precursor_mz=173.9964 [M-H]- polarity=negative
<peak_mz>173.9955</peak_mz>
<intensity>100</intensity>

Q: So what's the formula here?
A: C6H6ClNO3
Q: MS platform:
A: Orbitrap ID-X
Q: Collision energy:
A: NCE 15%
